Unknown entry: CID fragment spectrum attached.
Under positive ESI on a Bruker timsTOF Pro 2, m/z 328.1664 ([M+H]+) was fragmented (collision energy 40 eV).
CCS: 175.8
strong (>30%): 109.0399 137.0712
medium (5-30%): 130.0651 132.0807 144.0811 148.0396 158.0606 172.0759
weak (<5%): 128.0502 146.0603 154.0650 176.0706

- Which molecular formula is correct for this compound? C18H21N3O3
- 2D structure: CCn1ncc(C(=O)N2CCC(CC(=O)O)c3ccccc32)c1C
